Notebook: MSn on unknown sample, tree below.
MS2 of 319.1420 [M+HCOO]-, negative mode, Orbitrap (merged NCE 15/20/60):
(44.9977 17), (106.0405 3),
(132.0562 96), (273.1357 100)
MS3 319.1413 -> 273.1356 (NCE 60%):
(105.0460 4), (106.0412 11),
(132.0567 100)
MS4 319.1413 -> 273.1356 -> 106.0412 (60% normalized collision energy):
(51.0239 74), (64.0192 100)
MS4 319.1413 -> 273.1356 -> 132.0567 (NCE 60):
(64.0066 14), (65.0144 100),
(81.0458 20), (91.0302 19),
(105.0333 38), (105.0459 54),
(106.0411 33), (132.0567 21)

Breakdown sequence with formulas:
C15H19N4O4- -(CH2O2)-> C14H17N4O2- -(C7H11NO2)-> C7H6N3-
{"formula": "C14H18N4O2", "smiles": "CC1(NC(=O)Nc2ccn3ccnc3c2)CCCOC1"}
